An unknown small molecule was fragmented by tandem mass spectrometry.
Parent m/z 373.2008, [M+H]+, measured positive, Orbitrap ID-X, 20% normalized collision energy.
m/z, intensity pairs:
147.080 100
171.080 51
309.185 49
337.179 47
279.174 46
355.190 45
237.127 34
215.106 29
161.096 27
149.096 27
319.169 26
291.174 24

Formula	C22H28O5
Smiles	CC1CC2C3CCC4=CC(=O)C=CC4(C)C3C(=O)CC2(C)C1(O)C(=O)CO
Name	meprednisone
